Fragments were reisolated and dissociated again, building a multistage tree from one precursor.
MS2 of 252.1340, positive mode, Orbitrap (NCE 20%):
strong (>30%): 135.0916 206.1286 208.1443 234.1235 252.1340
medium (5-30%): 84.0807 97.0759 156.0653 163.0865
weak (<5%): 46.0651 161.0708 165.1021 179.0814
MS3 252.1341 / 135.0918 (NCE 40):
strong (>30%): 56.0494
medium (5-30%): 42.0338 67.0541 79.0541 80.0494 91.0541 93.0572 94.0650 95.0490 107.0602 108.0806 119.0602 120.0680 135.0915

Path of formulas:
C12H18N3O3+, minus C4H7NO3 gives C8H11N2+
Question: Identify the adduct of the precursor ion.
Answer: [M+H]+
Question: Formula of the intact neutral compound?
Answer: C12H17N3O3
Question: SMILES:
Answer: CCN1C(=O)CC(C(=O)O)C1c1cnn(C)c1C
